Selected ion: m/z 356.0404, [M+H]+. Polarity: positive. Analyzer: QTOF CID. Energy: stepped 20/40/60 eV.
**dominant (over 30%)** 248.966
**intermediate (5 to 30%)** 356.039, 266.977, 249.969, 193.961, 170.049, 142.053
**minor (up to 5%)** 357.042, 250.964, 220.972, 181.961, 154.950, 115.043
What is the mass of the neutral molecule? 355.0320. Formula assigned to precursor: C17H15BrN3O+. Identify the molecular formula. C17H14BrN3O. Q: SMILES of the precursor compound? c1nc(C(=O)N(C)c2ccccc2)cn1-c1ccc(Br)cc1.
